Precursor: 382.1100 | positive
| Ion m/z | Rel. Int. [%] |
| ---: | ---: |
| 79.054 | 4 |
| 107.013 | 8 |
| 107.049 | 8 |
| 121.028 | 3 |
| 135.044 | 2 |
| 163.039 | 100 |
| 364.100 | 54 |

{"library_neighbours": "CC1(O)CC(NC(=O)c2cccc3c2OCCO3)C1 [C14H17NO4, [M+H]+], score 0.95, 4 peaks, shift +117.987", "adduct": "[M+H]+", "formula": "C21H19NO4S", "fragments": "364.100 C21H18NO3S+; 163.039 C9H7O3+; 107.049 C7H7O+", "groups": "amide, alcohol, benzene ring, thiophene", "smiles": "c1(-c2cccs2)ccc(C(O)CNC(=O)c2cccc3c2OCCO3)cc1", "instrument": "Orbitrap ID-X", "collision_energy": "merged NCE 15/20/60"}
